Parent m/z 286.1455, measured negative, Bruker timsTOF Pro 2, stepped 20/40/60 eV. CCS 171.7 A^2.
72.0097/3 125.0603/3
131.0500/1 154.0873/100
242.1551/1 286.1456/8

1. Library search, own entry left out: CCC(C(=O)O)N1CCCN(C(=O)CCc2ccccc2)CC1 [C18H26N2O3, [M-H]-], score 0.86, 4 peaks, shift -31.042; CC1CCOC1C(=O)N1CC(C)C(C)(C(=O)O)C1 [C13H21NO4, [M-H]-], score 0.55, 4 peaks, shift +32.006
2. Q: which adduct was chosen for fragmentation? [M-H]-
3. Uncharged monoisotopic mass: 287.1521
4. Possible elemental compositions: C17H21NO3 (+2.2 ppm), C7H22FN7O2S (-4.2 ppm), C11H22N5O2P (+5.8 ppm), C10H18FN7O2 (+7.6 ppm); 16 CHNOPSFCl formulas within 10 ppm
5. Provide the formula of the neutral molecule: C17H21NO3
6. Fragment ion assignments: 154.0873 C8H12NO2-
7. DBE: 8
8. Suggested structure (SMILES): Cc1ccccc1CC(=O)N1CC2(CCCC2)C1C(=O)O
